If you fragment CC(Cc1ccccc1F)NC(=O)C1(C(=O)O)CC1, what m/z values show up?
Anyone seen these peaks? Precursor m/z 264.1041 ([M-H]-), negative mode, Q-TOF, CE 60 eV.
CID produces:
strong (>30%): 84.0449 [C4H6NO-] 109.0453 [C7H6F-]
medium (5-30%): 75.0245 [C6H3-] 115.0559 116.0510 [C8H6N-]
weak (<5%): 89.0401 [C7H5-] 130.0677 157.0661
